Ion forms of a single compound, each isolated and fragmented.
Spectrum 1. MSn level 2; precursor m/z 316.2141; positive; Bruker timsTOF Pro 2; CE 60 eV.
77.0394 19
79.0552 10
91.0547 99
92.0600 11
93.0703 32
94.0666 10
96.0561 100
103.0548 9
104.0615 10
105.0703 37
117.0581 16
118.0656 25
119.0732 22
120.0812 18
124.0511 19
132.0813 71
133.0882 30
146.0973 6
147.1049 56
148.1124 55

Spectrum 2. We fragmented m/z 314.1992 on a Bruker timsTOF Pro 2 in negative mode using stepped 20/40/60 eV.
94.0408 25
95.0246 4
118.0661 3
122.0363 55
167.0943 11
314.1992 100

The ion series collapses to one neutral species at 315.2068 from 316.2141 as [M+H]+, 315.2065 from 314.1992 as [M-H]-.
- From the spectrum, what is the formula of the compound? C17H25N5O
- Major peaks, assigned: from the [M-H]- precursor, 167.0943 C7H11N4O-, 122.0363 C5H4N3O-, 118.0661 C8H8N-, 94.0408 C4H4N3-
- Resolved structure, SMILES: CCN(Cc1ccc(CN(C)C)cc1)C(=O)CCc1nnc[nH]1
